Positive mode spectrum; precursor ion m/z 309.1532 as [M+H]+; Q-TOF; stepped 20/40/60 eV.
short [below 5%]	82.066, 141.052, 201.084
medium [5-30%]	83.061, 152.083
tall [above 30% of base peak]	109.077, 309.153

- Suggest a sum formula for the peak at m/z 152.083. C7H10N3O+
- What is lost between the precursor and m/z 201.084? C6H8N2
- So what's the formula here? C15H18F2N4O
- Groups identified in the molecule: urea; benzene ring; pyrazole; aryl fluoride
- Output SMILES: CC(NC(=O)NCCc1ccc(F)cc1F)c1cnn(C)c1
